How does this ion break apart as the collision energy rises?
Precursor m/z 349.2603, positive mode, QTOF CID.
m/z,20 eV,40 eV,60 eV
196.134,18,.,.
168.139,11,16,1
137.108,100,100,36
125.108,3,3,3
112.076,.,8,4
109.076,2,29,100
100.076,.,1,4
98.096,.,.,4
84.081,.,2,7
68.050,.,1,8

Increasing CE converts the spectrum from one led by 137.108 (C8H13N2+) to one led by 109.076 (C6H9N2+).
Q: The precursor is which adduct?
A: [M+H]+
Q: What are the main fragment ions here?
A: 196.134 C11H18NO2+; 168.139 C10H18NO+; 137.108 C8H13N2+; 109.076 C6H9N2+
Q: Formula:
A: C19H32N4O2
Q: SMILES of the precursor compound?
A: CCn1nc(C)c(CNC(=O)C(CC(C)C)N2CCCCC2=O)c1C
